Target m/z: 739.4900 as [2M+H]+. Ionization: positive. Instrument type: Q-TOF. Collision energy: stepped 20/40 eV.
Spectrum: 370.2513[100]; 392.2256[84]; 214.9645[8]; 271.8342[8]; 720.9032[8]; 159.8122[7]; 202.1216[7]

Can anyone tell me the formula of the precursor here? C44H63N6O4+. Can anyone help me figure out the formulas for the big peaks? 202.1216 C13H16NO+. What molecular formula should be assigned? C22H31N3O2. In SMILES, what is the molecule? C1CC1C(NC(=O)Cc1c(C)nn(CC(C)C)c1C)c1ccc(OC)cc1.
